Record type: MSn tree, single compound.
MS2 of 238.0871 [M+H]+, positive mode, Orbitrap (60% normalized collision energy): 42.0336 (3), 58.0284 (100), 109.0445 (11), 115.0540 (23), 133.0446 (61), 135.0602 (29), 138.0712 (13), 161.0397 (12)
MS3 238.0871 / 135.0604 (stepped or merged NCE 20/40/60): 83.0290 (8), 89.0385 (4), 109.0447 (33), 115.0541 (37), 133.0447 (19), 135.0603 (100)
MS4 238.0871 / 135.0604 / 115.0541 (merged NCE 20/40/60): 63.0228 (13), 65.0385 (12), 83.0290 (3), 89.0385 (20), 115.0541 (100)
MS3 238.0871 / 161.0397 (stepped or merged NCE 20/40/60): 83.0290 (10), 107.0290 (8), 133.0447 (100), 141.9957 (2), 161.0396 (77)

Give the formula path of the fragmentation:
C12H13FNO3+, minus C3H5NO3 gives C9H8F+, minus FH gives C9H7+
C12H13FNO3+, minus C2H7NO2 gives C10H6FO+
1. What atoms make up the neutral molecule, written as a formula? C12H12FNO3
2. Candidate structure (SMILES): CN1C(=O)CC(C(=O)O)C1c1ccc(F)cc1
